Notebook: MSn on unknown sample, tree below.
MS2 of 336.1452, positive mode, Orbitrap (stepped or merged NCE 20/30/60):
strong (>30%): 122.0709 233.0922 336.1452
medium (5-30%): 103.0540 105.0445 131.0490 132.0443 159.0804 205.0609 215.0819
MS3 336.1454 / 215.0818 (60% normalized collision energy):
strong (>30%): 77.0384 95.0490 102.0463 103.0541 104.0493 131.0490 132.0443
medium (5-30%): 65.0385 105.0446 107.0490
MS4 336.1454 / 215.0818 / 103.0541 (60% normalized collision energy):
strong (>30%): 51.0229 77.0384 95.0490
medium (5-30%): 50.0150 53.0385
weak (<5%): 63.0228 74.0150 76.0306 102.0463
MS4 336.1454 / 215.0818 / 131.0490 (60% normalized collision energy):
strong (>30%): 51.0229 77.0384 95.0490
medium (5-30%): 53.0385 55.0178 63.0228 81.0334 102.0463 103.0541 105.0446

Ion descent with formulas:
C18H18N5O2+, minus C6H7N3 gives C12H11N2O2+, minus C4H4N2O2 gives C8H7+
1. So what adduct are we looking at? [M+H]+
2. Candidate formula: C18H17N5O2
3. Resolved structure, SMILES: CCOc1cccc(-c2cc(C(=O)NN=Cc3cccnc3)[nH]n2)c1
